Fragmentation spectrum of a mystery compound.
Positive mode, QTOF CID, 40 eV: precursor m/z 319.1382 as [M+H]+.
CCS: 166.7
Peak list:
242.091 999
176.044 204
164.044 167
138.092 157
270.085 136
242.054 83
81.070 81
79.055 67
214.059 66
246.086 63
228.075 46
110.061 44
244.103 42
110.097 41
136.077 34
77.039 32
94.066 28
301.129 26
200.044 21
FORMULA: C13H17F3N4O2
SMILES: CNC(=O)CC1(O)CCCN(c2ccc(C(F)(F)F)nn2)C1
